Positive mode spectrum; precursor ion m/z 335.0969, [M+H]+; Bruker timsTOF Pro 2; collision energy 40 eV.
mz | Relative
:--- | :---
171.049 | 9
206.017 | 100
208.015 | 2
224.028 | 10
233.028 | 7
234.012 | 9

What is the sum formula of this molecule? C17H16ClFN2O2. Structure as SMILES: O=C(NC1CCOCC1)c1ccc(-c2c(F)cccc2Cl)cn1. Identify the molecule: 5-(2-chloro-6-fluorophenyl)-N-(oxan-4-yl)pyridine-2-carboxamide.
